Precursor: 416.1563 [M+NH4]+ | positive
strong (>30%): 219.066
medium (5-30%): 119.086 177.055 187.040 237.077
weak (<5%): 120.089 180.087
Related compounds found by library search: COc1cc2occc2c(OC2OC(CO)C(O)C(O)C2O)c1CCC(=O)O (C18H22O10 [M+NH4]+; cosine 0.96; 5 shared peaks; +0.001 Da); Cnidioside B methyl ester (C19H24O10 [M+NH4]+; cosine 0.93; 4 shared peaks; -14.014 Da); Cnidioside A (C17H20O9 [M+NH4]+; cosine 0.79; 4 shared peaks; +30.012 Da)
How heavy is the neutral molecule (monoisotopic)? 398.1213
Formula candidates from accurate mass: C14H25Cl2FN6S (+0.6 ppm), C20H16F6N2 (+1.8 ppm), C12H18N10O4S (-2.1 ppm), C18H22O10 (+3.0 ppm); 83 CHNOPSFCl formulas within 5 ppm
Write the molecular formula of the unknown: C18H22O10
Precursor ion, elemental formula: C18H26NO10+
Note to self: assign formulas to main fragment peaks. 237.077 C12H13O5+, 219.066 C12H11O4+, 187.040 C11H7O3+, 177.055 C10H9O3+, 119.086 C9H11+
Q: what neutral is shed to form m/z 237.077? C6H13NO5
Identify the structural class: Organooxygen compounds / Carbohydrates and carbohydrate conjugates
Annotated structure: COc1c(OC2OC(CO)C(O)C(O)C2O)c(CCC(=O)O)cc2ccoc12
Identified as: Cnidioside B
Instrument: Orbitrap ID-X
Collision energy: NCE 20
